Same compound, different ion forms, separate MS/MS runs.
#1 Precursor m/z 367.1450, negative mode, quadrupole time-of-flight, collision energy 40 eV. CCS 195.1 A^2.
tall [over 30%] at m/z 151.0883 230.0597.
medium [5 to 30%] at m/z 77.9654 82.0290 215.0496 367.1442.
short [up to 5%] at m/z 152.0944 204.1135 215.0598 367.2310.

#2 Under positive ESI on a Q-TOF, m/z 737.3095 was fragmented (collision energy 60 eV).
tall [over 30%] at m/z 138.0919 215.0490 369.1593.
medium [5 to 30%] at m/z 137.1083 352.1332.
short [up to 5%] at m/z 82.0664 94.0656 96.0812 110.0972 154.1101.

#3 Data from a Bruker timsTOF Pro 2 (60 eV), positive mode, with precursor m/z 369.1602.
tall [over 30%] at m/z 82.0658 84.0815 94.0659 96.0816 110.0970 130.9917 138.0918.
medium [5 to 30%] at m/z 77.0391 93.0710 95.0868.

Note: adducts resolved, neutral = 368.1523 from 367.1450 as [M-H]-, 368.1511 from 737.3095 as [2M+H]+, 368.1529 from 369.1602 as [M+H]+.
Question: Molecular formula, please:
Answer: C16H24N4O4S
Question: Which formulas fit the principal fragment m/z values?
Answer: from the [M-H]- precursor, 230.0597 C8H12N3O3S-; 215.0496 C8H11N2O3S-; 151.0883 C8H11N2O-; 82.0290 C4H4NO-; 77.9654 NO2S-
Question: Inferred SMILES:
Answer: O=C1CCC(NS(=O)(=O)c2cnn(C3CCOCC3)c2)C2(CCC2)N1
